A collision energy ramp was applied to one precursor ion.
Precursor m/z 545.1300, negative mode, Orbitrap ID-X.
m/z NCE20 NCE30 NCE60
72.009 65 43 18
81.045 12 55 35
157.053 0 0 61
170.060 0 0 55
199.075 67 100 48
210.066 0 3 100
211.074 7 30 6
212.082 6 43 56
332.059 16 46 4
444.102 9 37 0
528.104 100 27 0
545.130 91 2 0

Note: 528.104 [C25H18ClF3N5O3-] is the top peak at low CE, replaced by 210.066 [C12H8N3O-] once the energy is high.
Adduct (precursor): [M-H]-. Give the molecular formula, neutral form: C25H22ClF3N6O3. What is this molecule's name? Telotristat. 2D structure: Cc1ccn(-c2cc(Cl)ccc2C(Oc2cc(-c3ccc(CC(N)C(=O)O)cc3)nc(N)n2)C(F)(F)F)n1.
